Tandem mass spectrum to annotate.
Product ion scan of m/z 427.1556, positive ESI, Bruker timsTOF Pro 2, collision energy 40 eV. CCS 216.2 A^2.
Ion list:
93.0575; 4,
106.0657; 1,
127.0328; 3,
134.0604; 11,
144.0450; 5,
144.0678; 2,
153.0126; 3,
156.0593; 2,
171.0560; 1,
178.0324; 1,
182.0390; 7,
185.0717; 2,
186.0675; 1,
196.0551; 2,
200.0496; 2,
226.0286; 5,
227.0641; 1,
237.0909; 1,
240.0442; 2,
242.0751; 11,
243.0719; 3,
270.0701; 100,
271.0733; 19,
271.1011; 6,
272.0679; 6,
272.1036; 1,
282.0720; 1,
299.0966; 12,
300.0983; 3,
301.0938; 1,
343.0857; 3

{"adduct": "[M+H]+", "neutral_mass": "426.1474", "precursor_ion": "C20H23N6O3S+", "fragments": "182.0390 C7H8N3OS+; 93.0575 C6H7N+", "formula": "C20H22N6O3S", "rdbe": "13", "groups": "amide; carbamate; benzene ring; thiazole", "smiles": "CC(C)(C)OC(=O)N1CCc2nc(NC(=O)c3cn(-c4ccccc4)nn3)sc2C1"}
